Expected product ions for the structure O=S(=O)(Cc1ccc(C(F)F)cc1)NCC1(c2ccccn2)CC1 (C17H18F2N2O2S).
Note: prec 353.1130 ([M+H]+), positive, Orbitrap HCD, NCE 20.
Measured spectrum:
Peak|Ion m/z|INTENSITY %
1|132.0804|100
2|141.0507|25
3|195.0581|5
4|211.0528|4
5|289.1513|5
6|353.1129|54
